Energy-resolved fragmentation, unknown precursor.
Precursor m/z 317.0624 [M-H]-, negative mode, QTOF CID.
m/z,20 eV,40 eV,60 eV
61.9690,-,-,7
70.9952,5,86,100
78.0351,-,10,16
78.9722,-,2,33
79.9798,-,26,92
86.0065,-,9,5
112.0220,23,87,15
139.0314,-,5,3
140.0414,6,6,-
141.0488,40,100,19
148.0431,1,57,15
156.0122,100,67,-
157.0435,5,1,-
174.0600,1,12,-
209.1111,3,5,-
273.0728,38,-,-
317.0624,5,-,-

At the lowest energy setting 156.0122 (C6H6NO2S-) is the base peak; at the highest, 70.9952 (C3H3S-) is.
Q: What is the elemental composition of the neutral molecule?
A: C12H18N2O4S2
Q: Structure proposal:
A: c1(C(=O)O)nc(CCNS(=O)(=O)CCC2CC2)sc1C
